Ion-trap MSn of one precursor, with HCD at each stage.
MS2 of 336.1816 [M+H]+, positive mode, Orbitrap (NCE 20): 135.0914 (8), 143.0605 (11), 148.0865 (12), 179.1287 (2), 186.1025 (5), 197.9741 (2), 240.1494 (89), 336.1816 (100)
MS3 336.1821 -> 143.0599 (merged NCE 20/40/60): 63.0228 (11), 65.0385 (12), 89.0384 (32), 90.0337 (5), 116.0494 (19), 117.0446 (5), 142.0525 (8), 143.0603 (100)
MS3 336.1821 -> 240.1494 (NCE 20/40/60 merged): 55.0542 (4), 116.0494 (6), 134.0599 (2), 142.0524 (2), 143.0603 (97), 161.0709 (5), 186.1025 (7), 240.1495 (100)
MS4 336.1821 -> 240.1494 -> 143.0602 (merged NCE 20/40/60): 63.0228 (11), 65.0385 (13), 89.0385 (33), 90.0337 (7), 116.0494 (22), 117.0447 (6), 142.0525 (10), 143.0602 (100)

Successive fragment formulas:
C19H22N5O+ -(C10H15N3O)-> C9H7N2+
C19H22N5O+ -(C4H4N2O)-> C15H18N3+ -(C6H11N)-> C9H7N2+
{"formula": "C19H21N5O", "smiles": "c1cnc(OCC2CCCN(Cc3ccc4nccnc4c3)C2)cn1"}
